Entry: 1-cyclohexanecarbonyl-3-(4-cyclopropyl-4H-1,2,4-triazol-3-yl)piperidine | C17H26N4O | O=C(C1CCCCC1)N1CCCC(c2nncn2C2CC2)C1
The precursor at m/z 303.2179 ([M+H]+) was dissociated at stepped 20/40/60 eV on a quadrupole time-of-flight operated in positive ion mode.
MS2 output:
strong (>30%): 164.119 [C9H14N3+] 193.145 [C10H17N4+] 303.218 [C17H27N4O+]
medium (5-30%): 83.086 [C6H11+] 124.087 [C6H10N3+] 136.087 [C7H10N3+] 151.098 [C7H11N4+] 285.207 [C17H25N4+]
weak (<5%): 122.072 [C6H8N3+] 176.119 [C10H14N3+]
